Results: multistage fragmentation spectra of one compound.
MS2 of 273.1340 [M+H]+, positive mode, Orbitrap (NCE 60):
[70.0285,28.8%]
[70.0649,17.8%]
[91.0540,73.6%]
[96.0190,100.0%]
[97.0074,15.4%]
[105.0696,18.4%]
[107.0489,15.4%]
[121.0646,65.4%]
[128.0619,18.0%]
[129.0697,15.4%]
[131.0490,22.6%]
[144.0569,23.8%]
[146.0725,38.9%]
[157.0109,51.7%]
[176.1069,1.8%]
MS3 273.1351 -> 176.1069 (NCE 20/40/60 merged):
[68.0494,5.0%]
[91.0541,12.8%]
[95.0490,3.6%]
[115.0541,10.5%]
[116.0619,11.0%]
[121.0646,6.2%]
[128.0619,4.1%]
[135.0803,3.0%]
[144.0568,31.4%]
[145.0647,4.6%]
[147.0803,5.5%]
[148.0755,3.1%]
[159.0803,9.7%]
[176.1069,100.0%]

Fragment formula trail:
C14H17N4O2+ -(C3H3N3O)-> C11H14NO+
Write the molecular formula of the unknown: C14H16N4O2. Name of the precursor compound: 4-[3-(4-methoxyphenyl)pyrrolidine-1-carbonyl]-1H-1,2,3-triazole. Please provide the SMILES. COc1ccc(C2CCN(C(=O)c3cn[nH]n3)C2)cc1.
